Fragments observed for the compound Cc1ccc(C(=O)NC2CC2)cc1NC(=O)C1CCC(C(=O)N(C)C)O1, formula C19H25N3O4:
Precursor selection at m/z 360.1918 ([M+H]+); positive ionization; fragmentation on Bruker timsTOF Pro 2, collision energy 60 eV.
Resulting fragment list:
strong (>30%): 72.0450 114.0917
medium (5-30%): 69.0341 97.0290 98.0604 104.0501 106.0657 117.0579 130.0668 131.0728 142.0866 145.0527 146.0965 160.0413 174.0917 202.0869
